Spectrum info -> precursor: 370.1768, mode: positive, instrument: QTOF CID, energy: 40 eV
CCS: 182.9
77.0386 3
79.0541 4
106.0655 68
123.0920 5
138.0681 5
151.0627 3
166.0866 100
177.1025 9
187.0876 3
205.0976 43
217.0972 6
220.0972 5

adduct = [M+H]+
candidate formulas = C11H25FN7O4P (+1.5 ppm), C20H23N3O4 (+1.8 ppm), C12H25ClF5N5 (-6.3 ppm); 66 CHNOPSFCl formulas within 10 ppm
formula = C20H23N3O4
smiles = c1(CNC(=O)C2CC(=O)N(c3cc(OC)cc(OC)c3)C2)cccc(C)n1
